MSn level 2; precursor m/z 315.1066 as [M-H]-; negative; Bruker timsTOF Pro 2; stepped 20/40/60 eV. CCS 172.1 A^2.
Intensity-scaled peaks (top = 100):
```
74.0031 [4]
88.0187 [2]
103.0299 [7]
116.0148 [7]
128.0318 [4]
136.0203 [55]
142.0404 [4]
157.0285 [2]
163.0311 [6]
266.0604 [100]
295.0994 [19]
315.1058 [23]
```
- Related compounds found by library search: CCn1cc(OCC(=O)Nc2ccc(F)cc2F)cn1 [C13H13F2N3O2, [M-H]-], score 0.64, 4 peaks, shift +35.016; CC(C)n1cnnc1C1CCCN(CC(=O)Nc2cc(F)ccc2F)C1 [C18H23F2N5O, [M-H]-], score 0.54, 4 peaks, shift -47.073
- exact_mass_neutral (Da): 316.1136
- Chemical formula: C16H14F2N4O
- Calculated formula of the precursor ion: C16H13F2N4O-
- Which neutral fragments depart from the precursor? FH (hydrogen fluoride) to 295.0994
- Can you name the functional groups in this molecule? amide, nitrile, benzene ring, pyridine, aryl fluoride
- SMILES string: c1ccc(F)c(NC(=O)CN(CC)c2ccc(C#N)nc2)c1F
